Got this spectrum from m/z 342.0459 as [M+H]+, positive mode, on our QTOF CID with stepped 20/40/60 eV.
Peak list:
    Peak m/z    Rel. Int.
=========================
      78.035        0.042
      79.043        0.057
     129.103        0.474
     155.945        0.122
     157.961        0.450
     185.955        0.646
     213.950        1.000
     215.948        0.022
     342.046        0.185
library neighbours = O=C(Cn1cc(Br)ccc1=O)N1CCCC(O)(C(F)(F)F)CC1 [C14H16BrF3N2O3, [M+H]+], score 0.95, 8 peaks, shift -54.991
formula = C13H16BrN3O3
fragments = 213.950 C7H5BrNO2+; 185.955 C6H5BrNO+; 157.961 C5H5BrN+; 155.945 C5H3BrN+; 129.103 C6H13N2O+; 79.043 C5H5N+; 78.035 C5H4N+
smiles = O=C(Cn1cc(Br)ccc1=O)N1CCOC2CNCC21
name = 1-{2-[(4aR,7aS)-octahydropyrrolo[3,4-b][1,4]oxazin-4-yl]-2-oxoethyl}-5-bromo-1,2-dihydropyridin-2-one
